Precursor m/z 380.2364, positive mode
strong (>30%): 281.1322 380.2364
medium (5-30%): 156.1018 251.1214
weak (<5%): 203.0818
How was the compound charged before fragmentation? [M+H]+
From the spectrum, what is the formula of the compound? C20H33N3O2S
What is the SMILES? CC1CCN(C(CNC(=O)N2CCC(O)C(C)(C)C2)c2cccs2)CC1
Instrument: Orbitrap ID-X
Which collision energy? NCE 20
